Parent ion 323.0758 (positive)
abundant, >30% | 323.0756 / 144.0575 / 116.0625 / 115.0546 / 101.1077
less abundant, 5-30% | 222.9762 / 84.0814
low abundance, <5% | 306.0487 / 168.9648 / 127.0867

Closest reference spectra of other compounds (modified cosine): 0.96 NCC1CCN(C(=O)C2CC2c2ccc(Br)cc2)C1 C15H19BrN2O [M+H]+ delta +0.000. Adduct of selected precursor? [M+H]+. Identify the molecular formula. C15H19BrN2O. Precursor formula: C15H20BrN2O+. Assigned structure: C1(c2cccc(Br)c2)CC1C(=O)N1CCC(CN)C1. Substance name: 1-{1-[2-(3-bromophenyl)cyclopropanecarbonyl]pyrrolidin-3-yl}methanamine. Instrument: Bruker timsTOF Pro 2. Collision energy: 20/40/60 eV combined. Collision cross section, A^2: 175.6.
